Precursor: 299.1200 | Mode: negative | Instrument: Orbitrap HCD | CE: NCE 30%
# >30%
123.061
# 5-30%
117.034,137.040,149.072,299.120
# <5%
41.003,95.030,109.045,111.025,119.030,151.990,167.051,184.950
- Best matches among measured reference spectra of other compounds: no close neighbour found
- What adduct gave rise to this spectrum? [M-H]-
- So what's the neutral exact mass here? 300.1274
- Possible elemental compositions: C17H17FN2O2 (-0.4 ppm), C8H19F2N6O2P (-0.8 ppm), C7H15F3N8O2 (+0.9 ppm), C19H21ClO (-2.7 ppm), C14H18F2N2O3 (-4.2 ppm); 19 CHNOPSFCl formulas within 5 ppm
- What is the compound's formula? C17H17FN2O2
- RDB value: 10
- Proposed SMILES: C1Cc2ncc(NC(=O)C(C)c3cccc(F)c3)cc2CO1
